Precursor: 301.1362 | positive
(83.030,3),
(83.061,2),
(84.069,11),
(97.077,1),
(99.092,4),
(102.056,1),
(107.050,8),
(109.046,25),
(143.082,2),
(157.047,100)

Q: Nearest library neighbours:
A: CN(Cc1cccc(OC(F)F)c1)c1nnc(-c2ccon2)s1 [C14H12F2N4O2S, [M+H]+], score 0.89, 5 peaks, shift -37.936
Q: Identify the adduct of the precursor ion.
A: [M+H]+
Q: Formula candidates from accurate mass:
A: C14H18F2N2O3 (+1.2 ppm), C14H21FN2O2S (-6.2 ppm), C20H16N2O (+8.9 ppm); 36 CHNOPSFCl formulas within 10 ppm
Q: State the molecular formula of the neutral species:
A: C14H18F2N2O3
Q: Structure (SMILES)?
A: C(C(=O)O)N1CCN(Cc2cccc(OC(F)F)c2)CC1
Q: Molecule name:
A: 2-(4-{[3-(difluoromethoxy)phenyl]methyl}piperazin-1-yl)acetic acid
Q: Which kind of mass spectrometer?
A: Bruker timsTOF Pro 2
Q: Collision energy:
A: 40 eV
Q: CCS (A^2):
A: 165.9
